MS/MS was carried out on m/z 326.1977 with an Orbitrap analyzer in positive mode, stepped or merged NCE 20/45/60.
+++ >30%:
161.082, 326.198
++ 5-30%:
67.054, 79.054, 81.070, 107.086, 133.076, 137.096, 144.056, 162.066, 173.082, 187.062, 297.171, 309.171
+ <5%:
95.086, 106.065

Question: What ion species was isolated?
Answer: [M+H]+
Question: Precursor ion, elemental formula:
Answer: C18H24N5O+
Question: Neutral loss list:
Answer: H3N (ammonia) to 309.171
Question: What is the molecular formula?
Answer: C18H23N5O
Question: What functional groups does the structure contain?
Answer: amide; secondary amine; pyridine; pyrrolidine; pyrazole
Question: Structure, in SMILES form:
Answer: N(C(=O)CC1CNC2CCCCC12)c1cncc(-c2ccn[nH]2)c1
Question: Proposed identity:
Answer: 2-(octahydro-1H-indol-3-yl)-N-[5-(1H-pyrazol-3-yl)pyridin-3-yl]acetamide
